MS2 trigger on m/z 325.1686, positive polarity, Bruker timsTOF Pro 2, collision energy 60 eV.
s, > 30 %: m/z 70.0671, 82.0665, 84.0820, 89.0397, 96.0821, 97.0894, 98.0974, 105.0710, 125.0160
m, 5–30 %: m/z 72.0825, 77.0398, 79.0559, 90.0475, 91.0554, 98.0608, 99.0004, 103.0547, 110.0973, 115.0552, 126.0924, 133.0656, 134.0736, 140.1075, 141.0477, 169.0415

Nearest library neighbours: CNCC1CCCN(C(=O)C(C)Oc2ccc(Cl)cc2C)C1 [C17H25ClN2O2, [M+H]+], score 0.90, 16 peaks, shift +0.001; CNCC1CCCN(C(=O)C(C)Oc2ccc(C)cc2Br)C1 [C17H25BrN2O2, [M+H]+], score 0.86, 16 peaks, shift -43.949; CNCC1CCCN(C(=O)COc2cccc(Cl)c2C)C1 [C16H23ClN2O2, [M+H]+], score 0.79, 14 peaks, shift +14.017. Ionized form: [M+H]+. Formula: C17H25ClN2O2. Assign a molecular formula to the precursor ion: C17H26ClN2O2+. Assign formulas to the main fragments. 125.0160 C7H6Cl+, 84.0820 C5H10N+, 82.0665 C5H8N+. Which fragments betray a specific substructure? 125.0160 = chlorobenzyl, 84.0820 = tetrahydropyridinium (piperidine type). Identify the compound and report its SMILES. CNCC1CCCN(C(=O)C(C)Oc2cc(C)ccc2Cl)C1.
